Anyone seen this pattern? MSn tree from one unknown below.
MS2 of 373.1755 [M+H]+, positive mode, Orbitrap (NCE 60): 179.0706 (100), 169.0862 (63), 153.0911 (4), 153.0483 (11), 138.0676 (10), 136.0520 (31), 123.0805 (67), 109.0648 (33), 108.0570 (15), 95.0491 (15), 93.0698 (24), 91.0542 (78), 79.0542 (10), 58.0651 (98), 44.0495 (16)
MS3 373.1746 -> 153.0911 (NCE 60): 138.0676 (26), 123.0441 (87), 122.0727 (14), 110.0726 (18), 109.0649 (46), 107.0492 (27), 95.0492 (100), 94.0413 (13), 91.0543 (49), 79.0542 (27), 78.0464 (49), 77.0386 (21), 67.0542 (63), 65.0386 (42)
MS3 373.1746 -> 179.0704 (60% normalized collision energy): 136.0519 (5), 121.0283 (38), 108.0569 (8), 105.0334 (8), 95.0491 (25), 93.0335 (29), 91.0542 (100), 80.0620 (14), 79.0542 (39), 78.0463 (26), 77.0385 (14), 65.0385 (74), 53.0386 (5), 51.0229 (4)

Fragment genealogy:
C20H25N2O5+ -(C11H12N2O3)-> C9H13O2+
C20H25N2O5+ -(C10H14N2O2)-> C10H11O3+
formula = C20H24N2O5
smiles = c1c(C(=O)Nc2cccc(OCC(=O)N(C)C)c2)cc(OC)c(C)c1OC
